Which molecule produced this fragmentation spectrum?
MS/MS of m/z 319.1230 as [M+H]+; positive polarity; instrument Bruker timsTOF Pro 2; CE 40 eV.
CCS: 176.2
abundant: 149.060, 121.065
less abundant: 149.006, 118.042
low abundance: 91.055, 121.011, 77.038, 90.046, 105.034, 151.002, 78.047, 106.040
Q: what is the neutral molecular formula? C15H18N4O2S
Elucidated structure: COC(=O)c1ccc(CSc2nnnn2C2CCCC2)cc1
